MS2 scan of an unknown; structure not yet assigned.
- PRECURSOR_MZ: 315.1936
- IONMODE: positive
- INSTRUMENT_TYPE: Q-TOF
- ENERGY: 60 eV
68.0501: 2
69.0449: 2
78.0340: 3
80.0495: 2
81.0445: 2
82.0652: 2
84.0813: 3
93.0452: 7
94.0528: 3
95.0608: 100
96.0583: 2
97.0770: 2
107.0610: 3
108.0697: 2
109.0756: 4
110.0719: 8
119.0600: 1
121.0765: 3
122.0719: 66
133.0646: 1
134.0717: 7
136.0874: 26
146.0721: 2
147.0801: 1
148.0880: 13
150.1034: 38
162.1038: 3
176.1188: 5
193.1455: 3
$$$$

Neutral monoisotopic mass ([M+H]+): 315.1936 - 1.0073 = 314.1863 Da
Mass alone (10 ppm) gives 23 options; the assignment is C16H22N6O, error +2.6 ppm, RDBE 9.
Taking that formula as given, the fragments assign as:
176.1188 C10H14N3+, loss of C6H9N3O
150.1034 C8H12N3+, loss of C8H11N3O
148.0880 C8H10N3+, loss of C8H13N3O
136.0874 C7H10N3+, loss of C9H13N3O
134.0717 C7H8N3+, loss of C9H15N3O
122.0719 C6H8N3+, loss of C10H15N3O
110.0719 C5H8N3+, loss of C11H15N3O
95.0608 C5H7N2+, loss of C11H16N4O
93.0452 C5H5N2+, loss of C11H18N4O
Portions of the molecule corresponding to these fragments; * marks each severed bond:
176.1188 *CCCN(CC*)c1ccc(C)nn1
110.0719 *N(*)c1ccc(C)nn1
95.0608 *C(C)n1cccn1
93.0452 *c1ccc(C)nn1
The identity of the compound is C(=O)(C(C)n1cccn1)N1CCCN(c2ccc(C)nn2)CC1, formula C16H22N6O.
